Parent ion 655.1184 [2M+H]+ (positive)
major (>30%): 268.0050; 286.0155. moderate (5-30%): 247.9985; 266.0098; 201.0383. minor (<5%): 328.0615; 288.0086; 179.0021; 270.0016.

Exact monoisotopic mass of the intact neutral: 327.0552
Write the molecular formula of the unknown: C12H13F4NO3S
Tentative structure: c1(S(=O)(=O)C(C)C)ccc(F)c(C(=O)NCC(F)(F)F)c1
Instrument: Bruker timsTOF Pro 2
Which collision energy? 60 eV
CCS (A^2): 218.9
